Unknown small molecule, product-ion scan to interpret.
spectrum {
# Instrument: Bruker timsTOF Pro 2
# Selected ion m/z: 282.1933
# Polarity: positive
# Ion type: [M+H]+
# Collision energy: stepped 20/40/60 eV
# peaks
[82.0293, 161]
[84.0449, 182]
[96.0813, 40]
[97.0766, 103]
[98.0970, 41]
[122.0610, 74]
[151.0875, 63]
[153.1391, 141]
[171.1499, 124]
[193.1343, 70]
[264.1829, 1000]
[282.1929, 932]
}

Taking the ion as [M+H]+, the neutral mass is 282.1933 - 1.0073 = 281.1860 Da.
Of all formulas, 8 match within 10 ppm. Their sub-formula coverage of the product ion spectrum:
C10H24FN5O3 -1.0 ppm, 12%
C11H28N3O3P -2.9 ppm, 12%
C13H23N5O2 +3.0 ppm, 96%
C8H24ClN9 +6.1 ppm, 12%
Note: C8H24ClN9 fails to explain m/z 264.1829, but C13H23N5O2 accounts for it as C13H22N5O+.
Fragment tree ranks C13H23N5O2 first (+3.0 ppm, RDBE 5).
Sub-formulas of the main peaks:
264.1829 C13H22N5O+, loss of water (H2O)
171.1499 C9H19N2O+, loss of C4H5N3O
153.1391 C9H17N2+, loss of C4H7N3O2
122.0610 C7H8NO+, loss of C6H16N4O
97.0766 C5H9N2+, loss of C8H15N3O2
84.0449 C4H6NO+, loss of C9H18N4O
82.0293 C4H4NO+, loss of C9H20N4O
Bond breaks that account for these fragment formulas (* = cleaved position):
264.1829 *C(C)(C)CN1CCN(C(=O)c2cn(C)nn2)C(C)C1
171.1499 *N1CCN(CC(C)(C)O)CC1C
153.1391 *N1CCN(CC(*)(C)C)CC1C
97.0766 *N1CCN(*)C(C)C1
So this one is 2-methyl-1-[3-methyl-4-(1-methyl-1H-1,2,3-triazole-4-carbonyl)piperazin-1-yl]propan-2-ol, C13H23N5O2, with SMILES n1nn(C)cc1C(=O)N1CCN(CC(C)(C)O)CC1C.
